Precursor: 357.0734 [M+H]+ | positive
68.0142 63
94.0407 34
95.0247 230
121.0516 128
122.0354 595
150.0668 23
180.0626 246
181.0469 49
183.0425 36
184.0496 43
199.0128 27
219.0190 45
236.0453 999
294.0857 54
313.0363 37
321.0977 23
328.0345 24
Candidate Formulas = C15H12ClF3N4O (+2.7 ppm), C10H18ClF4N2O3P (-5.2 ppm), C14H20Cl2F2N2S (-8.7 ppm); 146 CHNOPSFCl formulas within 10 ppm
Formula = C15H12ClF3N4O
Smiles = Nc1ncncc1C(=O)NC1(c2cc(C(F)(F)F)ccc2Cl)CC1
Instrument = Bruker timsTOF Pro 2
Collision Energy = 40 eV
Ccs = 183.0
